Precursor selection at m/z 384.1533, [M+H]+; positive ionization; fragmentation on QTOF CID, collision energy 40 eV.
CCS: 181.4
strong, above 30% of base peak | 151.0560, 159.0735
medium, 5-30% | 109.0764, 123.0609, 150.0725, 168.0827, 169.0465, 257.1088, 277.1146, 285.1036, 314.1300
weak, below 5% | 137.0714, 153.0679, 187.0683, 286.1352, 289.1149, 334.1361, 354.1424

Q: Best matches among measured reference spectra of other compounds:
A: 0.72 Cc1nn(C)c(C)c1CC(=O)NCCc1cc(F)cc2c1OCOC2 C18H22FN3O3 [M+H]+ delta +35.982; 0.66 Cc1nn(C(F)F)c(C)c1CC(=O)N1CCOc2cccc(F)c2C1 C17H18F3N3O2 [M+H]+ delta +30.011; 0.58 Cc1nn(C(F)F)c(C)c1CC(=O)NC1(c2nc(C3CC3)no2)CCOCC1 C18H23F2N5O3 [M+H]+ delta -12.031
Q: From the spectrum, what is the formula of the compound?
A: C18H20F3N3O3
Q: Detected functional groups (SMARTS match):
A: amide; benzene ring; pyrazole; aryl fluoride
Q: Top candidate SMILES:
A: FC(F)n1nc(C)c(CC(=O)NCCc2cc(F)cc3c2OCOC3)c1C
